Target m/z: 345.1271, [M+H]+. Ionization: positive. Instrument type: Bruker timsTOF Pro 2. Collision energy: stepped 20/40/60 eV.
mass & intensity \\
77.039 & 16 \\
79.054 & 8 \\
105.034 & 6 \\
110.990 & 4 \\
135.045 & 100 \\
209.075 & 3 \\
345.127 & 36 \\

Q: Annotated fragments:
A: 135.045 C8H7O2+, 110.990 C5H3OS+, 105.034 C7H5O+, 79.054 C6H7+, 77.039 C6H5+
Q: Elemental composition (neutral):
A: C18H20N2O3S
Q: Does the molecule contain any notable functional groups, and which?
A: amide, tertiary amine, benzene ring, thiophene
Q: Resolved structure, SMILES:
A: O=C(c1cccs1)N1CCCN(Cc2cccc3c2OCO3)CC1
